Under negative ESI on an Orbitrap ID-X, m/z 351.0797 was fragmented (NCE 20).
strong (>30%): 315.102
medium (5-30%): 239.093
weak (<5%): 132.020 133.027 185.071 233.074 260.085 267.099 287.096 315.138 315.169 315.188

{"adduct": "[M+Cl]-", "formula": "C14H16N6OS", "fragments": "315.102 C14H15N6OS-", "smiles": "c1c(NC(=O)C(CCSC)n2cccc2)ccn2nnnc12"}
